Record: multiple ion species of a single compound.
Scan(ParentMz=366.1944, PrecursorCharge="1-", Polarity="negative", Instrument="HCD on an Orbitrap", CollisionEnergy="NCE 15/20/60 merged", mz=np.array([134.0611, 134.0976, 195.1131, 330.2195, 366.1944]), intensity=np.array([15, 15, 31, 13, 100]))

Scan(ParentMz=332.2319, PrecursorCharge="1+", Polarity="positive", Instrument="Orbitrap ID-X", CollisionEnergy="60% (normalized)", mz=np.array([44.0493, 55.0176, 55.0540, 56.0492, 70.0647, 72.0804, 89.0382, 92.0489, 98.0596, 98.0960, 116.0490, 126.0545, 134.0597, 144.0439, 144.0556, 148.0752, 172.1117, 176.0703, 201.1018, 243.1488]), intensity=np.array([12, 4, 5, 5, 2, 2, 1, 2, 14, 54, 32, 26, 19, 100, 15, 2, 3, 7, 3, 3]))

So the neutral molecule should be 331.2250 from 366.1944 as [M+Cl]-, 331.2246 from 332.2319 as [M+H]+.
Which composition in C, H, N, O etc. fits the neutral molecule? C19H29N3O2
Write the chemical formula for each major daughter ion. from the [M+Cl]- precursor, 330.2195 C19H28N3O2-, 195.1131 C10H15N2O2-, 134.0976 C9H12N-, 134.0611 C8H8NO-
Elucidated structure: CC(C)c1ccc(NC(=O)CCC(=O)NCCN2CCCC2)cc1
